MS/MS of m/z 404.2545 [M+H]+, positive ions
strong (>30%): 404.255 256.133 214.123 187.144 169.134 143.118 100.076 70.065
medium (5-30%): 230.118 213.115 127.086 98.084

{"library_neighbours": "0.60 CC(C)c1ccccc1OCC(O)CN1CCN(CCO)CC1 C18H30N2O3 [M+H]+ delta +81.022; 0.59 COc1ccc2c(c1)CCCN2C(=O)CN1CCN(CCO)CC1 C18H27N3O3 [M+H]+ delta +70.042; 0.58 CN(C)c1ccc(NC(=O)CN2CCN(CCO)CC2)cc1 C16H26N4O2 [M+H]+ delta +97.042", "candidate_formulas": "C22H33N3O4 (+0.3 ppm), C19H37ClF3NO2 (+1.8 ppm), C23H29N7 (-3.0 ppm); 25 CHNOPSFCl formulas within 5 ppm", "formula": "C22H33N3O4", "fragments": "214.123 C14H16NO+; 187.144 C9H19N2O2+; 143.118 C7H15N2O+", "smiles": "CCn1c(C)c(C(C)=O)c2cc(OCC(O)CN3CCN(CCO)CC3)ccc21", "instrument": "Orbitrap ID-X", "collision_energy": "45% (normalized)"}
